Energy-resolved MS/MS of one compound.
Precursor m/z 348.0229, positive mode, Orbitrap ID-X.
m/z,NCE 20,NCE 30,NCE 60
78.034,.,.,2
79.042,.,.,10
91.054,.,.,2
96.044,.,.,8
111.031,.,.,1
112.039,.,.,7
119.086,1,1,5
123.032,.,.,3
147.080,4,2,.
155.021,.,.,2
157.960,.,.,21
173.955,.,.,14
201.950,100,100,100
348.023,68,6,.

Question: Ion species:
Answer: [M+H]+
Question: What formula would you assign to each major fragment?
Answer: 201.950 C6H5BrNO2+; 173.955 C5H5BrNO+; 157.960 C5H5BrN+
Question: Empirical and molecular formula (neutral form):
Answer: C16H14BrNO3
Question: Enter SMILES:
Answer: Cc1ccc(C(=O)C(C)OC(=O)c2ccc(Br)cn2)cc1
